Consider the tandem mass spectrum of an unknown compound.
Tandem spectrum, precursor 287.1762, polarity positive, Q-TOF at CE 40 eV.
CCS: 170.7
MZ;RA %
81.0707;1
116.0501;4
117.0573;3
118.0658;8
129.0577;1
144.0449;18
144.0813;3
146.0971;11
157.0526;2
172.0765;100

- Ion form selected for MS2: [M+H]+
- Formula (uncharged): C17H22N2O2
- Report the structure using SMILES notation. c1ccc2c(c1)c(C(=O)NC1(CO)CCCC1)cn2CC
- Exam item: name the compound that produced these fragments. 1-ethyl-N-[1-(hydroxymethyl)cyclopentyl]-1H-indole-3-carboxamide
